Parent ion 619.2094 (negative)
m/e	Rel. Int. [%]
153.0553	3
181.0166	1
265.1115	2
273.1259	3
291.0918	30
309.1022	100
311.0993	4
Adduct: [2M-H]-
Neutral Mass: 310.1084
Formula: C15H19ClN2O3
Smiles: CC(NC(=O)C1CCC(C(=O)O)CC1)c1ccc(Cl)cn1
Instrument: Bruker timsTOF Pro 2
Collision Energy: stepped 20/40/60 eV
Ccs: 251.7
